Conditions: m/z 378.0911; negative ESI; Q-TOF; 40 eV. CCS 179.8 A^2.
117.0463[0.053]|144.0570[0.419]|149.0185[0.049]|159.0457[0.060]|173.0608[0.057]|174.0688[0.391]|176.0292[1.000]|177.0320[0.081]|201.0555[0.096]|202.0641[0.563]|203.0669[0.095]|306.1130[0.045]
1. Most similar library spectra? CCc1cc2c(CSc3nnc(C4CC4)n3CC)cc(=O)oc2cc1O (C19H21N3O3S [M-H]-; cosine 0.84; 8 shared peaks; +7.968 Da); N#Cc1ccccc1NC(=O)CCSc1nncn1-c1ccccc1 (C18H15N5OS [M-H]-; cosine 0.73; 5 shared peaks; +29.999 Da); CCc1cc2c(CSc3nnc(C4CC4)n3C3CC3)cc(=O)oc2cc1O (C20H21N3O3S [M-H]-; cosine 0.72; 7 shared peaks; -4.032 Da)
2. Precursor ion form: [M-H]-
3. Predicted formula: C20H17N3O3S
4. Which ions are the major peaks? 201.0555 C12H9O3-; 176.0292 C8H6N3S-; 144.0570 C8H6N3-
5. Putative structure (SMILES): c1c(CSc2nncn2-c2ccccc2)c2cc(CC)c(O)cc2oc1=O
